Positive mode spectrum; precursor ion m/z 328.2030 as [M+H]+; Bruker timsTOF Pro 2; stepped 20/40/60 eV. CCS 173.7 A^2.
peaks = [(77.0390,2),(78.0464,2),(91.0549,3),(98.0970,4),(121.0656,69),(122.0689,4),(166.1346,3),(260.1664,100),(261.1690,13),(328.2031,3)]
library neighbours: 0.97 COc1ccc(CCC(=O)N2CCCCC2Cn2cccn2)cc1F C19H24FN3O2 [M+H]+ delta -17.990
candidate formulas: C19H25N3O2 (+3.2 ppm), C12H22FN9O (+7.9 ppm), C24H25N (-9.1 ppm); 27 CHNOPSFCl formulas within 10 ppm
formula: C19H25N3O2
precursor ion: C19H26N3O2+
groups: amide; methoxy; benzene ring; piperidine; pyrazole
smiles: COc1ccc(CCC(=O)N2CCCCC2Cn2cccn2)cc1
